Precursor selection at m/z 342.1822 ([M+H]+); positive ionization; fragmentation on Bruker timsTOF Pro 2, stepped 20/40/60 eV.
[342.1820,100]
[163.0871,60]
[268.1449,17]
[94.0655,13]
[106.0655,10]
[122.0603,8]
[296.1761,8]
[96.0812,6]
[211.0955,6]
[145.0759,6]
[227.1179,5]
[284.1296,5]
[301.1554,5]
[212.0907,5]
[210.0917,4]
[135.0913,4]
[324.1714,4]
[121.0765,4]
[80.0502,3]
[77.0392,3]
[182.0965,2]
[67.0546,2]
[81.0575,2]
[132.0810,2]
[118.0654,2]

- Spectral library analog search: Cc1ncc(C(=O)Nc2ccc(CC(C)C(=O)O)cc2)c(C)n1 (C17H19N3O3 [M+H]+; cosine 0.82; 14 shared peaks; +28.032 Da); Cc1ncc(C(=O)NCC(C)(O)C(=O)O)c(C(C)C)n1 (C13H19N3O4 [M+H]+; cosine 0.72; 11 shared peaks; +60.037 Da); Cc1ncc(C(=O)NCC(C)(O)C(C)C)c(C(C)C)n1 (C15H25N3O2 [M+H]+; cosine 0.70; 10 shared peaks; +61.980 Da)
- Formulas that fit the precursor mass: C19H23N3O3 (+2.9 ppm), C11H28ClN7OS (-4.5 ppm), C19H23F4N (-5.1 ppm), C15H27F3NO2P (+5.2 ppm); 41 CHNOPSFCl formulas within 10 ppm
- Proposed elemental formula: C19H23N3O3
- Give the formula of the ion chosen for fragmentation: C19H24N3O3+
- What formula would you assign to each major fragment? 268.1449 C16H18N3O+; 163.0871 C9H11N2O+; 94.0655 C6H8N+
- Substructure-indicative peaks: 77.0392 = phenyl
- Please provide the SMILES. Cc1ncc(C(=O)Nc2ccc(CC(C)C(=O)O)cc2)c(C(C)C)n1
